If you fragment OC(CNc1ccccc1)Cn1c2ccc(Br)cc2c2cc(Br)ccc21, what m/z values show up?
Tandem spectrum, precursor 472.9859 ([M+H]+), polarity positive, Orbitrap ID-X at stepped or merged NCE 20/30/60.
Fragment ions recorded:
94.065 9 C6H8N+
106.065 100 C7H8N+
132.081 67 C9H10N+
136.076 23 C8H10NO+
150.091 26 C9H12NO+
244.984 10 C12H8BrN+
258.999 29 C13H10BrN+
283.000 8 C15H10BrN+
284.007 9 C15H11BrN+
301.010 23 C15H12BrNO+
335.902 80 C13H8Br2N+
472.985 32 C21H19Br2N2O+
